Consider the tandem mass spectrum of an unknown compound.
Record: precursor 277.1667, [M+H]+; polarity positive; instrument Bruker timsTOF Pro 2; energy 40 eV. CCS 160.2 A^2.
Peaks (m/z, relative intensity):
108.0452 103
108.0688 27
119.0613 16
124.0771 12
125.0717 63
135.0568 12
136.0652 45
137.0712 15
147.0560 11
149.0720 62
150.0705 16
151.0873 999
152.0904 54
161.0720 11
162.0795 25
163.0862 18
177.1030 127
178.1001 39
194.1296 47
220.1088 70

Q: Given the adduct [M+H]+, what is the neutral mass? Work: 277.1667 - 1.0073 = 276.1594 Da.
We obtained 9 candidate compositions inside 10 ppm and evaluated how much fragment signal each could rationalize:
C11H21FN4O3 -1.3 ppm, 15%
C14H20N4O2 +2.9 ppm, 93%
C12H25N2O3P -3.1 ppm, 11%
C9H21ClN8 +6.0 ppm, 87%
C11H24N4O2S -9.3 ppm, 7%
Flag: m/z 125.0717 has no C9H21ClN8-derived formula; C14H20N4O2 gives C6H9N2O+.
Formula C14H20N4O2 matches the most product ion signal (+2.9 ppm, 7 rings plus double bonds).
So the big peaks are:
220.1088 C11H14N3O2+, loss of C3H7N
194.1296 C10H16N3O+, loss of C4H5NO
178.1001 C9H12N3O+, loss of C5H9NO
177.1030 C10H13N2O+, loss of C4H8N2O
151.0873 C8H11N2O+, loss of C6H10N2O
149.0720 C8H9N2O+, loss of C6H12N2O
136.0652 C7H8N2O+, loss of C7H13N2O
125.0717 C6H9N2O+, loss of C8H12N2O
108.0452 C6H6NO+, loss of C8H15N3O
Which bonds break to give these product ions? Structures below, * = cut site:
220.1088 *C(=O)N1CCN(c2cc(OC)ccn2)CC1
194.1296 *N1CCN(c2cc(OC)ccn2)CC1
178.1001 *Oc1ccnc(N2CCN(*)CC2)c1
177.1030 *CCN(CC*)c1cc(OC)ccn1
Taken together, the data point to N1(c2cc(OC)ccn2)CCN(C(=O)NCC=C)CC1 (C14H20N4O2).
